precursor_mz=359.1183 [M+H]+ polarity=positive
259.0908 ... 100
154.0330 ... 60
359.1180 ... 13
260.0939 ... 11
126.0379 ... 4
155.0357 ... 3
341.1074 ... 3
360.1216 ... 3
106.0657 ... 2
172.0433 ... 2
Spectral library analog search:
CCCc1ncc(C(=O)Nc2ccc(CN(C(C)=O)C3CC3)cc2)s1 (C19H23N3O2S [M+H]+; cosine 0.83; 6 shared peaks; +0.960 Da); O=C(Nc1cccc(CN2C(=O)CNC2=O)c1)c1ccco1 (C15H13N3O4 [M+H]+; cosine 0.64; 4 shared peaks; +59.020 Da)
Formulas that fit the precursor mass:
C17H18N4O3S (+3.0 ppm), C15H28Cl2O3S (-7.3 ppm), C15H17F3N4OS (+9.8 ppm); 105 CHNOPSFCl formulas within 10 ppm
Top-ranked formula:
C17H18N4O3S
Top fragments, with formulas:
259.0908 C14H15N2OS+, 154.0330 C7H8NOS+, 126.0379 C6H8NS+
Proposed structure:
N1CC(=O)N(Cc2ccc(NC(=O)c3ncsc3C(C)C)cc2)C1=O
Which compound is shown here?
N-{4-[(2,5-dioxoimidazolidin-1-yl)methyl]phenyl}-5-(propan-2-yl)-1,3-thiazole-4-carboxamide
Instrument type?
Bruker timsTOF Pro 2
Collision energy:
20 eV
Collision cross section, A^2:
191.6
